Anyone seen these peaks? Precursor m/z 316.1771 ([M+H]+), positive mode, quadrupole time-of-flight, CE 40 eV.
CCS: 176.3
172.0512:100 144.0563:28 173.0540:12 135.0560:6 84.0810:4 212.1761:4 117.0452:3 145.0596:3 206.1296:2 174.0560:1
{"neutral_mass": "315.1695", "candidate_formulas": "C16H21N5O2 (+0.9 ppm), C13H27F2NO3S (+5.9 ppm), C10H23F2N5O4 (-6.3 ppm), C8H26ClN9S (-7.0 ppm), C11H27FN3O4P (-7.9 ppm); 24 CHNOPSFCl formulas within 10 ppm", "formula": "C16H21N5O2", "fragments": "172.0512 C9H6N3O+, 144.0563 C8H6N3+, 135.0560 C7H7N2O+, 84.0810 C5H10N+", "smiles": "CN(C)CC1CN(C(=O)c2ccc(-c3ncn[nH]3)cc2)CCO1"}
